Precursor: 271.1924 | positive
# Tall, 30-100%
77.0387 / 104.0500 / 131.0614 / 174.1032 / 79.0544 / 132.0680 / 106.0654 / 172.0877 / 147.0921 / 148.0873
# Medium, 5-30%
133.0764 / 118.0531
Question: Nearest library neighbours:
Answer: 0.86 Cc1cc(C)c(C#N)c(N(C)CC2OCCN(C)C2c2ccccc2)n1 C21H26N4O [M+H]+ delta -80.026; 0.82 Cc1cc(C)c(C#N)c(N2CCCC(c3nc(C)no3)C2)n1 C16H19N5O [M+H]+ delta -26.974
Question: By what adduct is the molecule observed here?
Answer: [M+H]+
Question: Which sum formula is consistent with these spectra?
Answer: C16H22N4
Question: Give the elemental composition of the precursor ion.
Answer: C16H23N4+
Question: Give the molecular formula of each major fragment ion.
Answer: 131.0614 C8H7N2+; 104.0500 C7H6N+; 77.0387 C6H5+
Question: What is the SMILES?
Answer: Cc1cc(C)c(C#N)c(N2CCN3CCCCC3C2)n1
Question: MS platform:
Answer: Bruker timsTOF Pro 2
Question: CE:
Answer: 60 eV
Question: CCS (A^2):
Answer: 167.2
